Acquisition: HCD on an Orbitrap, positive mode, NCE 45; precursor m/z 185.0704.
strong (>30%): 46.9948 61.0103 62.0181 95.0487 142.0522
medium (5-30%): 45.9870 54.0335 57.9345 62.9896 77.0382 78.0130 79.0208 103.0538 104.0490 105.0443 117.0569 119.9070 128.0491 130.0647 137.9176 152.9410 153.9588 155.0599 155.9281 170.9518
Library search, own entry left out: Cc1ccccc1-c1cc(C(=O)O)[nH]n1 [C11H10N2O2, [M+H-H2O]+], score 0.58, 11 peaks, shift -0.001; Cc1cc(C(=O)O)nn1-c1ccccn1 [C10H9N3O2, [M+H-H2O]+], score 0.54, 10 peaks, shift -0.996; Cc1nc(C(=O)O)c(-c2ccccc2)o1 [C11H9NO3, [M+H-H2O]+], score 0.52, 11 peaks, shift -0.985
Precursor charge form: [M+H-H2O]+
Candidate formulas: C8H14ClF3 (+0.4 ppm), C6H11ClN6 (+1.6 ppm), C11H10N2O2 (-2.7 ppm), C6H10F4N2O (+3.8 ppm)
What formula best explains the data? C11H10N2O2
From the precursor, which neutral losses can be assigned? CH2O (formaldehyde) to 155.0599
Functional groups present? carboxylic acid, benzene ring, pyrazole
Can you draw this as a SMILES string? Cc1cn(-c2ccccc2)nc1C(=O)O
